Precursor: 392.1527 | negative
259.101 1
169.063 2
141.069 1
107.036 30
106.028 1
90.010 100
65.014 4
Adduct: [M-H]-
Formula: C24H19N5O
Fragments: 107.036 C4H3N4-; 90.010 C4N3-; 65.014 C3HN2-
Smiles: CN(C(=O)c1cccc(-n2ncc(C#N)c2N)c1)c1ccc(-c2ccccc2)cc1
Instrument: Bruker timsTOF Pro 2
Collision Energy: 60 eV
Ccs: 193.3
